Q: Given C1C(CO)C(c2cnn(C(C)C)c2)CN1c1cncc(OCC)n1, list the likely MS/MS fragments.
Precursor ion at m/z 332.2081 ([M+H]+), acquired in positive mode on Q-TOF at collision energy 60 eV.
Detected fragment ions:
Intense [> 30 %]: 80.050 81.045 96.056 107.061 121.076 124.051 | Moderate [5–30 %]: 69.046 94.066 95.025 95.061 97.040 106.041 106.066 119.061 131.061 133.077 134.072 148.088 150.067 262.131
